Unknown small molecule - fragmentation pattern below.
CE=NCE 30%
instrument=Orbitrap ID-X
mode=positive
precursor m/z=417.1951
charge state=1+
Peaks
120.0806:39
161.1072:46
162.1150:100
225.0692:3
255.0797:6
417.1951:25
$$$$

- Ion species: [M+H]+
- Determine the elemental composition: C21H28N4O3S
- Anyone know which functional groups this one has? lactam; aniline nitrogen; sulfonamide; benzene ring; piperazine
- Compound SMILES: CC(C)CN1CCn2cc(S(=O)(=O)N3CCN(c4ccccc4)CC3)cc2C1=O
- What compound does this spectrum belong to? 2-(2-METHYLPROPYL)-7-[(4-PHENYLPIPERAZIN-1-YL)SULFONYL]-1H,2H,3H,4H-PYRROLO[1,2-A]PYRAZIN-1-ONE
